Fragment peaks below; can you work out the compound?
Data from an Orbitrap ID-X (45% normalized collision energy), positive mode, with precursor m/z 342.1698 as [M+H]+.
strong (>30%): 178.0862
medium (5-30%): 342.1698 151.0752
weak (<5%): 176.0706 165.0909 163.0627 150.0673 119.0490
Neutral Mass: 341.1627
Precursor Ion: C20H24NO4+
Fragments: 178.0862 C10H12NO2+; 165.0909 C10H13O2+; 163.0627 C9H9NO2+; 151.0752 C9H11O2+
Formula: C20H23NO4
Rdbe: 10
Class: Alkaloids and derivatives > Protoberberine alkaloids and derivatives
Groups: phenol, methoxy, tertiary amine, benzene ring
Smiles: COc1cc2c(cc1O)CCN1Cc3c(ccc(OC)c3OC)CC21
Name: (+)-Corypalmine
